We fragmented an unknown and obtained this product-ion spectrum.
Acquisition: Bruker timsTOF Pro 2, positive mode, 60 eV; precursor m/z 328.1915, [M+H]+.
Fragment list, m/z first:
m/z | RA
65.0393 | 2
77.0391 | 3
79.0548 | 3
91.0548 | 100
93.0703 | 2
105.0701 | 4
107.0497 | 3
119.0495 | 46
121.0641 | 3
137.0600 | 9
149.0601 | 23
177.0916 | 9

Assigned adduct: [M+H]+. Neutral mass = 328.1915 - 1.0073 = 327.1842 Da.
Candidates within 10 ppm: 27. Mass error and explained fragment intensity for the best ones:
C20H25NO3 +2.4 ppm, 98%
C14H26N5O2P +5.5 ppm, 100%
C13H22FN7O2 +7.1 ppm, 99%
Result: C20H25NO3 (+2.4 ppm, RDBE 9). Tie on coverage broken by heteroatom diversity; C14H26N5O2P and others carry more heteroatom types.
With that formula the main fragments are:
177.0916 C11H13O2+, loss of C9H13NO
149.0601 C9H9O2+, loss of C11H17NO
137.0600 C8H9O2+, loss of C12H17NO
119.0495 C8H7O+, loss of C12H19NO2
91.0548 C7H7+, loss of C13H19NO3; benzyl/tropylium
Putative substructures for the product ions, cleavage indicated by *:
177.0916 *C(C)c1ccc2c(c1)OCCCO2
149.0601 *c1ccc2c(c1)OCCCO2
119.0495 *c1ccccc1COC
Note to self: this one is COCc1ccccc1CNC(C)c1ccc2c(c1)OCCCO2, C20H25NO3.
